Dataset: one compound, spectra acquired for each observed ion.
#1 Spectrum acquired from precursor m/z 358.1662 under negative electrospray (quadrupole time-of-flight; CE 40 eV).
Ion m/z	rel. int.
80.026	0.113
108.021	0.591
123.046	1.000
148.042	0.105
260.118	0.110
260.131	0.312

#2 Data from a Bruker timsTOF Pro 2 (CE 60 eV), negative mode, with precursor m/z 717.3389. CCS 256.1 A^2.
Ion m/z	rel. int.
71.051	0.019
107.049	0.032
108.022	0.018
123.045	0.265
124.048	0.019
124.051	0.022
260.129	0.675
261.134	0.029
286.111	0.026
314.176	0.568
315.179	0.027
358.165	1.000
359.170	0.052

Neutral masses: 359.1735 from 358.1662 as [M-H]-, 359.1731 from 717.3389 as [2M-H]-.
{"formula": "C20H25NO5", "fragments": "from the [M-H]- precursor, 260.131 C15H18NO3-; 148.042 C8H6NO2-; 123.046 C7H7O2-; 108.021 C6H4O2-; 80.026 C5H4O-", "smiles": "COc1ccc(C(=O)N2CC(C(=O)O)C(C3CC3)C2)c(OCC2CC2)c1", "name": "(3R,4R)-4-cyclopropyl-1-[2-(cyclopropylmethoxy)-4-methoxybenzoyl]pyrrolidine-3-carboxylic acid"}
